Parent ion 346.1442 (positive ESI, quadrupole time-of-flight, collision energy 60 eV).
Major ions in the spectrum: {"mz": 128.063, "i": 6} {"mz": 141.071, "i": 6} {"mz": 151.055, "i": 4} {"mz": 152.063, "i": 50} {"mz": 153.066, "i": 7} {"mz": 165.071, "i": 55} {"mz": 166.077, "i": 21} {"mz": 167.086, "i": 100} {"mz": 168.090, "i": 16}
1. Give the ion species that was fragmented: [M+H]+
2. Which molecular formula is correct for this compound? C22H19NO3
3. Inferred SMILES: O=C(OCc1ccc(-c2ccccc2)cc1)c1cc2c([nH]c1=O)CCC2
